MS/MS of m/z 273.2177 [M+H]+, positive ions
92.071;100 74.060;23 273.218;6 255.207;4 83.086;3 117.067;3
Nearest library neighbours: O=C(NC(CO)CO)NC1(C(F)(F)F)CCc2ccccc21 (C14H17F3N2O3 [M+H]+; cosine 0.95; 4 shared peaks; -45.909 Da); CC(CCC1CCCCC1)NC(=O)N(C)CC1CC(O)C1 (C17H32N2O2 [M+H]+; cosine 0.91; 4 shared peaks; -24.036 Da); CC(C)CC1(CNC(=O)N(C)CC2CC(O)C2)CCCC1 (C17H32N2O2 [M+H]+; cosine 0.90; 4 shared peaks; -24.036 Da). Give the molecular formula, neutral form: C14H28N2O3. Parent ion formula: C14H29N2O3+. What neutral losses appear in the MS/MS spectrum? H2O (water) to 255.207. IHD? 2. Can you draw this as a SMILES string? OCC(CO)NC(=O)NC1CCCC(C(C)C)CC1. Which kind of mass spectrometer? Bruker timsTOF Pro 2. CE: 20/40/60 eV combined. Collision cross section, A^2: 171.9.
